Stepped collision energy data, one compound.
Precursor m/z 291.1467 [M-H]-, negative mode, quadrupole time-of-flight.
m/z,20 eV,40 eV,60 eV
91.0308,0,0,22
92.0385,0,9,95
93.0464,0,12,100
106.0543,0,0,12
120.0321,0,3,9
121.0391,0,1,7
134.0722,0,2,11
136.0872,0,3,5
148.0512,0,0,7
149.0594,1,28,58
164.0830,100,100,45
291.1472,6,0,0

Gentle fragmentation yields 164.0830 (C8H10N3O-) as the main ion, while stronger fragmentation makes 93.0464 (C5H5N2-) the main ion.
fragments	164.0830 C8H10N3O-; 134.0722 C7H8N3-; 106.0543 C6H6N2-; 93.0464 C5H5N2-; 92.0385 C5H4N2-; 91.0308 C5H3N2-
formula	C14H20N4O3
name	N,N-dimethyl-4-({[(oxolan-2-yl)methyl]carbamoyl}amino)pyridine-2-carboxamide
smiles	CN(C)C(=O)c1cc(NC(=O)NCC2CCCO2)ccn1
